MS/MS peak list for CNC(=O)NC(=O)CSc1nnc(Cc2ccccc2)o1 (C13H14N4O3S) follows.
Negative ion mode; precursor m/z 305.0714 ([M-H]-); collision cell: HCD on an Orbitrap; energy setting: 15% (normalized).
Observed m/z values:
130.008 22 C3H4N3OS-
146.015 2 C4H6N2O2S-
159.056 5
174.067 4
191.028 14 C9H7N2OS-
248.050 100 C11H10N3O2S-
